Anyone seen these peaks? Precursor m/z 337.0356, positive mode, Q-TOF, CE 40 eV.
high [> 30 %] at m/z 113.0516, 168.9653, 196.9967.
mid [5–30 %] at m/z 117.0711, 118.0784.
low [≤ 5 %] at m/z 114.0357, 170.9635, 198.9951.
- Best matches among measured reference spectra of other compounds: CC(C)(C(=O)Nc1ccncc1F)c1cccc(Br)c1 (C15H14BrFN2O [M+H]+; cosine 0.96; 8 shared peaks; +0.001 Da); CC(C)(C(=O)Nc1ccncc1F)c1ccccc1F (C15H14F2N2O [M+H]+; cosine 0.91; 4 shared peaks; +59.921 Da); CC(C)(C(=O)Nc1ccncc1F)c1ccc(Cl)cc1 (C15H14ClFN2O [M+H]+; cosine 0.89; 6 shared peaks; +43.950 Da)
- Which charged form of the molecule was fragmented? [M+H]+
- From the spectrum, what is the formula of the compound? C15H14BrFN2O
- Molecular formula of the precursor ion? C15H15BrFN2O+
- Which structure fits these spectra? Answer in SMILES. CC(C)(C(=O)Nc1ccncc1F)c1ccc(Br)cc1
